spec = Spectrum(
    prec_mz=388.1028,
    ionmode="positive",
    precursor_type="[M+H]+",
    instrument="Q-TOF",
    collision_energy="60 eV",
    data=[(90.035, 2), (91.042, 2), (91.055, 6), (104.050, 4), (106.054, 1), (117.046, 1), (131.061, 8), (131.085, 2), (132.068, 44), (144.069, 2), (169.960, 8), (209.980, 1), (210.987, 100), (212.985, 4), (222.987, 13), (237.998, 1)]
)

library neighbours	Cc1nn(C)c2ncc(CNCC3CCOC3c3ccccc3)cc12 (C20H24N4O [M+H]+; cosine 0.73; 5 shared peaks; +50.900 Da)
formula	C19H22BrN3O
fragments	222.987 C9H8BrN2+, 210.987 C8H8BrN2+, 132.068 C8H8N2+
rdbe	10
smiles	Cc1cc(Br)cn2c(CNCC(C)(CO)c3ccccc3)cnc12
